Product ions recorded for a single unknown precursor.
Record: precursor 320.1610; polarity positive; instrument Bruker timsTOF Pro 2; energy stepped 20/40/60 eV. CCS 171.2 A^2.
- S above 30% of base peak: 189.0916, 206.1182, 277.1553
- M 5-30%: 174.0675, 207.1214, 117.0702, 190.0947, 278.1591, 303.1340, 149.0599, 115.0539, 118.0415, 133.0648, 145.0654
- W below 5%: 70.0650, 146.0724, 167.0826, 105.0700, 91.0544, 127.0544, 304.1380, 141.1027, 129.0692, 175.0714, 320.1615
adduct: [M+H]+
neutral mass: 319.1532
precursor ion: C16H22N3O4+
neutral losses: CHNO (isocyanic acid) to 277.1553
diagnostic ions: 70.0650 = pyrrolinium (proline/pyrrolidine immonium)
formula: C16H21N3O4
rdbe: 8
smiles: CC(NC(N)=O)C(=O)N1CCCC1c1cccc2c1OCCO2
